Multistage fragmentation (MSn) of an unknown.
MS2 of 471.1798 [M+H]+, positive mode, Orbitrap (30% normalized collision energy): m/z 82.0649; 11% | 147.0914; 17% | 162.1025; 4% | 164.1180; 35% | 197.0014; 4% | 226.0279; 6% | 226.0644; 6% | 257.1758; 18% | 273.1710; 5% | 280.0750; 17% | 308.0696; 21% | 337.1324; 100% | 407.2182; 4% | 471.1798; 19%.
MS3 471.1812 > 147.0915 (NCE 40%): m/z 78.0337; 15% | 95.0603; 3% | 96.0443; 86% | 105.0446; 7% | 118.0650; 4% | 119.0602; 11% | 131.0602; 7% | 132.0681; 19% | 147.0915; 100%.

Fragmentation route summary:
C22H27N6O4S+ -(C13H16N4O4S)-> C9H11N2+
FORMULA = C22H26N6O4S
NAME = 1-(1-{[5-(1H-PYRAZOL-5-YL)FURAN-2-YL]SULFONYL}PIPERIDINE-4-CARBONYL)-4-(PYRIDIN-2-YL)PIPERAZINE
SMILES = C1(C(=O)N2CCN(c3ccccn3)CC2)CCN(S(=O)(=O)c2ccc(-c3ccn[nH]3)o2)CC1
